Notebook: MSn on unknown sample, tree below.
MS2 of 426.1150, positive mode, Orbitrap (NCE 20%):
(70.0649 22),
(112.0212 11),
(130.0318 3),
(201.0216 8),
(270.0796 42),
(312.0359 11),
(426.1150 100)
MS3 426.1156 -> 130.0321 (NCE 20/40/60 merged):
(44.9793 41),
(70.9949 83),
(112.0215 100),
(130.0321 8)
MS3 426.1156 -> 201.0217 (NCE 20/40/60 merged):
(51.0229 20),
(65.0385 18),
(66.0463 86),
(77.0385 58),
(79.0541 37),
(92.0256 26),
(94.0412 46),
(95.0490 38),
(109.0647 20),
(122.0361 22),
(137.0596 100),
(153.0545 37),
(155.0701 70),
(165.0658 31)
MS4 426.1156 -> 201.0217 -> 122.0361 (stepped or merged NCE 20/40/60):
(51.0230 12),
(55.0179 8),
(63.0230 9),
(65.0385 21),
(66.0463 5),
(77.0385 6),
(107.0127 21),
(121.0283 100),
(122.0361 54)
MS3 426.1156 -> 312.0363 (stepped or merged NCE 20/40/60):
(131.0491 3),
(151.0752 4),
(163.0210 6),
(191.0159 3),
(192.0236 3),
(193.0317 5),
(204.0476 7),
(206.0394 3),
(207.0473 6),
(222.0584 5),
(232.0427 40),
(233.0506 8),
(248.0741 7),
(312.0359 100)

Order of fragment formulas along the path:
C18H24N3O5S2+ -(C10H15N3OS)-> C8H9O4S+ -(CH3O2S)-> C7H6O2+
Q: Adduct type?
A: [M+H]+
Q: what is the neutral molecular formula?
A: C18H23N3O5S2
Q: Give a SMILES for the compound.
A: COc1ccc(S(=O)(=O)N2CCCC2C(=O)NCc2csc(C)n2)cc1OC
Q: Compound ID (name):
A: 1-[(3,4-DIMETHOXYPHENYL)SULFONYL]-N-[(2-METHYL-1,3-THIAZOL-4-YL)METHYL]PROLINAMIDE
